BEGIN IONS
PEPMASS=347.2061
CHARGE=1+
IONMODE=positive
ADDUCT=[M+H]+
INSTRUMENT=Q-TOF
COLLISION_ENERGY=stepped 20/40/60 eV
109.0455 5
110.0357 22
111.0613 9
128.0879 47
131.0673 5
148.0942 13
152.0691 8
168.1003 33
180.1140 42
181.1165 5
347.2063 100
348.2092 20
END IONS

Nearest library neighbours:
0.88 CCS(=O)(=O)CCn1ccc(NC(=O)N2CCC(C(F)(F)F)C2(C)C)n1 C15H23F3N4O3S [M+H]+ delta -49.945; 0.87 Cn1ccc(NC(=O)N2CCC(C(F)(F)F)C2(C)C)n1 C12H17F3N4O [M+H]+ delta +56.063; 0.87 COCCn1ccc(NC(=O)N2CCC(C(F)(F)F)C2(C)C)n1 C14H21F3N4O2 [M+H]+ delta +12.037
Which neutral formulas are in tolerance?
C16H25F3N4O (+2.2 ppm), C15H30ClF3N2O (-3.0 ppm), C15H27FN4O4 (-8.1 ppm); 30 CHNOPSFCl formulas within 10 ppm
Formula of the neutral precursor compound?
C16H25F3N4O
Best-matching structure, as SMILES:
CC(C)CCn1ccc(NC(=O)N2CCC(C(F)(F)F)C2(C)C)n1
